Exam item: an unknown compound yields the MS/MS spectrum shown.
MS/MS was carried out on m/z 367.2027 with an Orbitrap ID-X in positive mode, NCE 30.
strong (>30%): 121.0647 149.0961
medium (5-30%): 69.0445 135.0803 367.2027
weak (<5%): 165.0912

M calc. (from [M+H]+): 367.2027 - 1.0073 = 366.1954 Da
For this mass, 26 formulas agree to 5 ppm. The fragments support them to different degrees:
C19H27FN2O4 -0.2 ppm, 100%
C15H26N8OS +1.1 ppm, 100%
C22H26N2O3 +3.0 ppm, 100%
Rather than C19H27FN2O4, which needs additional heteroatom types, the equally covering C22H26N2O3 is selected (+3.0 ppm, RDBE 11).
The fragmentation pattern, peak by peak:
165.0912 C10H13O2+, loss of C12H14N2O
149.0961 C10H13O+, loss of C12H14N2O2
135.0803 C9H11O+, loss of C13H16N2O2
121.0647 C8H9O+, loss of C14H18N2O2; methoxybenzyl
69.0445 C3H5N2+, loss of C19H22O3
Output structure COc1ccc(CCCOC(Cn2ccnc2)c2ccc(OC)cc2)cc1, formula C22H26N2O3.
Because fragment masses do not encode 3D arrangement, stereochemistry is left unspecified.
